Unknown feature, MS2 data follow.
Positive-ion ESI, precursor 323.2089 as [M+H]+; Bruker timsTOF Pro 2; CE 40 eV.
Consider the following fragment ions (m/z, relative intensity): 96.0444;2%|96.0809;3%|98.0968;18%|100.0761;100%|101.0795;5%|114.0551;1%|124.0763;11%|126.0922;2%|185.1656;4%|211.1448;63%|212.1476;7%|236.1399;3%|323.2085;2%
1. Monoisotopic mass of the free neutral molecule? 322.2005
2. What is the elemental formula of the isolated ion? C16H27N4O3+
3. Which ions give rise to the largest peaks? 211.1448 C11H19N2O2+, 185.1656 C10H21N2O+, 124.0763 C7H10NO+, 100.0761 C5H10NO+, 98.0968 C6H12N+
4. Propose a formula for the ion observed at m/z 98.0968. C6H12N+
5. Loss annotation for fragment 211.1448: C5H8N2O
6. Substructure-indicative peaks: 100.0761 = methylene-morpholinium
7. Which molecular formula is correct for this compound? C16H26N4O3
8. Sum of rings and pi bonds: 6
9. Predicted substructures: tertiary amine; urea; piperidine; morpholine
10. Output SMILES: Cc1cc(CNC(=O)N2CCCC(CN3CCOCC3)C2)on1
11. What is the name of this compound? N-[(3-methyl-1,2-oxazol-5-yl)methyl]-3-[(morpholin-4-yl)methyl]piperidine-1-carboxamide
